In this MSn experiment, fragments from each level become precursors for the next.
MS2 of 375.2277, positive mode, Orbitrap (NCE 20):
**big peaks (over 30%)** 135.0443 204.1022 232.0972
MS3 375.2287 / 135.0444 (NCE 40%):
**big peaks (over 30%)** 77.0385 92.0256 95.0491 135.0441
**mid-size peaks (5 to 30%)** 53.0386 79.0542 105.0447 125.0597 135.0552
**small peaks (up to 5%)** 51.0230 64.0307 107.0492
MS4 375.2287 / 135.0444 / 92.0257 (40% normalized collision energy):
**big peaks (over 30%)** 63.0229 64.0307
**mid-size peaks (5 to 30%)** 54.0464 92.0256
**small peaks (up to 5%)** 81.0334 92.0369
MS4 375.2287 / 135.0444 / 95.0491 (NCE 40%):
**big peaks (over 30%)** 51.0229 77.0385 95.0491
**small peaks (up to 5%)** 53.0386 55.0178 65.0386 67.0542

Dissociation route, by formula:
C21H31N2O4+, minus C13H24N2O2 gives C8H7O2+, minus C2H3O gives C6H4O+
C21H31N2O4+, minus C13H24N2O2 gives C8H7O2+, minus C2O gives C6H7O+
Anyone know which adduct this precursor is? [M+H]+
What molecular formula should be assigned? C21H30N2O4
Connectivity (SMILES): COc1ccc(C(=O)N2CCCC2C(=O)NCC2CCOC2C(C)C)cc1
